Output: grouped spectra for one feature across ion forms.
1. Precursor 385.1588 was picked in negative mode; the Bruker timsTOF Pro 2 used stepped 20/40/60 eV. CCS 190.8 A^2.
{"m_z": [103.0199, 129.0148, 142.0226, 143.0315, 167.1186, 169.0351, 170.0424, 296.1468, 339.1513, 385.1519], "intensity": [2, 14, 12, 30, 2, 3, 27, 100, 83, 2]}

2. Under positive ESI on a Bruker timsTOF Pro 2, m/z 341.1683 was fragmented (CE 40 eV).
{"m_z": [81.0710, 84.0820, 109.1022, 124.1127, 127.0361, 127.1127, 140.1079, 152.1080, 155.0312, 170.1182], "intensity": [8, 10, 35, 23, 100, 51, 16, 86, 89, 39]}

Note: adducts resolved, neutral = 340.1606 from 385.1588 as [M+HCOO]-, 340.1610 from 341.1683 as [M+H]+.
Formula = C17H22F2N2O3
Fragments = from the [M+HCOO]- precursor, 339.1513 C17H21F2N2O3-; 296.1468 C16H20F2NO2-; 170.0424 C8H6F2NO-; 143.0315 C7H5F2O-
Smiles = O=C(NCCCC1CCCCO1)NC1COc2cc(F)cc(F)c21
